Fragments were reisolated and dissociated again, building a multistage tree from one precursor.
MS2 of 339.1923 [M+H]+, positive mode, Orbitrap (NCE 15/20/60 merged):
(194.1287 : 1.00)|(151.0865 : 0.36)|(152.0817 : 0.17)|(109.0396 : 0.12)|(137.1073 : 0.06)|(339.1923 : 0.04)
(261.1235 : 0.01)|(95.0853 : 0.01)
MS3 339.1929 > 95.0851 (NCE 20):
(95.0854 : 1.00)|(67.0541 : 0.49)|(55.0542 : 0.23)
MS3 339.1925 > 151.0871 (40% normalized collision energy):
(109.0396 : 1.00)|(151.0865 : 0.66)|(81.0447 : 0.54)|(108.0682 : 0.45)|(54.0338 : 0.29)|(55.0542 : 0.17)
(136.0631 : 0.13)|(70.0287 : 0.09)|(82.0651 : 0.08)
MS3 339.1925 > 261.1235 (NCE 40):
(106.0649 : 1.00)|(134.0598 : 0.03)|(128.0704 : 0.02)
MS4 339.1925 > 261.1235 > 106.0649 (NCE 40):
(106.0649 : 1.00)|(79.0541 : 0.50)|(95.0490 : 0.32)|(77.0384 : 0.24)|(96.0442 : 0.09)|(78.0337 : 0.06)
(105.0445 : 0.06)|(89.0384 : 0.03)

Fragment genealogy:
C18H23N6O+ -(C10H12N4)-> C8H11N2O+
Assigned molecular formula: C18H22N6O. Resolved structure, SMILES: CC(C)c1cc(C(=O)NCCn2cc(-c3ccccc3)nn2)n(C)n1.
